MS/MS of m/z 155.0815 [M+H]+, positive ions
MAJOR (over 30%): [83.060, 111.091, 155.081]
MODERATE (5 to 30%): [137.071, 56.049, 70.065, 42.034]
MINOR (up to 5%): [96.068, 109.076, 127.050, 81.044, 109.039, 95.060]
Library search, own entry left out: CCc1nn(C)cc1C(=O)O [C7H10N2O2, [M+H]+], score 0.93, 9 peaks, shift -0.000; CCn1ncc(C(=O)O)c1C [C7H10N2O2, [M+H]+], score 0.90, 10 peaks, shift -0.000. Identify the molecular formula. C7H10N2O2. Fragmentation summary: 137.071 C7H9N2O+, 111.091 C6H11N2+, 83.060 C4H7N2+. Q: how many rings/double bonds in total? 4. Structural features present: carboxylic acid; pyrazole. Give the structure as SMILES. CCc1c(C(=O)O)cnn1C. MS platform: Orbitrap ID-X. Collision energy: NCE 30.
